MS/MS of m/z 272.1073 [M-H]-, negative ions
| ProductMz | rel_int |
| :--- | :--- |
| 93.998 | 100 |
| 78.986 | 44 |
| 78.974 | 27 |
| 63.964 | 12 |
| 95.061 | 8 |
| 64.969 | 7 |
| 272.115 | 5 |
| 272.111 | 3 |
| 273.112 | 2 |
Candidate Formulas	C11H19N3O3S (-0.5 ppm), C11H16F5NO (-2.3 ppm), C11H16FN3O4 (+7.7 ppm); 25 CHNOPSFCl formulas within 10 ppm
Formula	C11H19N3O3S
Rdbe	4
Groups	sulfonamide, pyrazole
Smiles	C(C)n1cc(C2OCCCC2NS(C)(=O)=O)cn1
Instrument	Bruker timsTOF Pro 2
Collision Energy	40 eV
Ccs	162.5
